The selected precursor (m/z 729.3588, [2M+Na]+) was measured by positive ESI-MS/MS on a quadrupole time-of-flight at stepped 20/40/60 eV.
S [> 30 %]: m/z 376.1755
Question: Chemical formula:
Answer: C19H23N5O2
Question: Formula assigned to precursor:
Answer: C38H46N10NaO4+
Question: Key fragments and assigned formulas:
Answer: 376.1755 C19H23N5NaO2+
